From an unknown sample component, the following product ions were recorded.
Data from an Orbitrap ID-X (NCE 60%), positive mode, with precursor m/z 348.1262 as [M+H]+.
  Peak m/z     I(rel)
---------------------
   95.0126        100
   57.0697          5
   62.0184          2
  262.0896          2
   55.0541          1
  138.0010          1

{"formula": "C18H21NO4S", "smiles": "CC(C)(C)C1CCc2c(sc(NC(=O)c3ccco3)c2C(=O)O)C1", "name": "CaCCinh-A01"}
